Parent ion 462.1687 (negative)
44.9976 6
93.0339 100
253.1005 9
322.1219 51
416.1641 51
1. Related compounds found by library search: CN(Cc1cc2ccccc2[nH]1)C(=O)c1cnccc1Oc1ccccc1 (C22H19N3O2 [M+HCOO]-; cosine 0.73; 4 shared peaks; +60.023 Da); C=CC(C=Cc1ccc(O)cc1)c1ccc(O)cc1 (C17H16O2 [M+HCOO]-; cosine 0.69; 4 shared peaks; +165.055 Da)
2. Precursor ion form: [M+HCOO]-
3. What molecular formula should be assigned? C21H27N3O4S
4. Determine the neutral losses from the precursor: CH2O2 (formic acid from the adduct) to 416.1641
5. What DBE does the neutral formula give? 10
6. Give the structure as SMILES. c1(NC(=O)NCCOc2ccccc2)ccc2c(c1)CN(S(=O)(=O)CCC)CC2
7. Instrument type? Orbitrap ID-X
8. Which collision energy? NCE 15
